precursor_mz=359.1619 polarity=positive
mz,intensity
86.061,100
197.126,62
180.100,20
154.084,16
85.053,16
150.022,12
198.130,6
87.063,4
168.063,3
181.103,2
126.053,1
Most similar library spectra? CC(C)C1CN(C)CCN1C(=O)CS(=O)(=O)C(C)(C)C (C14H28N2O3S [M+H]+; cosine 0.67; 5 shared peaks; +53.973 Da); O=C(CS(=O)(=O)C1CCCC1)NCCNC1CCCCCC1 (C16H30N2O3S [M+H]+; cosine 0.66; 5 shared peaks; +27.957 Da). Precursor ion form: [M+H]+. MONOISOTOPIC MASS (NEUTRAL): 358.1538. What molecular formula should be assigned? C14H25F3N2O3S. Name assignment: 1-[2,2-dimethyl-4-(2,2,2-trifluoroethyl)piperazin-1-yl]-2-(2-methylpropane-2-sulfonyl)ethan-1-one. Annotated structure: CC1(C)CN(CC(F)(F)F)CCN1C(=O)CS(=O)(=O)C(C)(C)C. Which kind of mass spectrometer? Bruker timsTOF Pro 2. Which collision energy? 40 eV. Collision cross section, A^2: 170.7.
